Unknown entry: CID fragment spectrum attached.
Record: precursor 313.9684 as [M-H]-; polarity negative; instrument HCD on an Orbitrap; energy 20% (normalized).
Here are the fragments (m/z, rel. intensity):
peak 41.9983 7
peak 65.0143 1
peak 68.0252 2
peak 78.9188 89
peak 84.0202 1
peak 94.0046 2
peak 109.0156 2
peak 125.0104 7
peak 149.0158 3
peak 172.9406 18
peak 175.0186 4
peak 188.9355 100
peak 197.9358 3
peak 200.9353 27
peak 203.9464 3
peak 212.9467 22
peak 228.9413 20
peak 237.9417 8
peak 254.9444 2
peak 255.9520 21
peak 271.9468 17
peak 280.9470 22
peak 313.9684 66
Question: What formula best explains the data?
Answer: C9H7BrFN5O2
Question: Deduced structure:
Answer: Nc1nonc1C(=Nc1ccc(F)c(Br)c1)NO
Question: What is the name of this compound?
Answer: IDO-IN-1
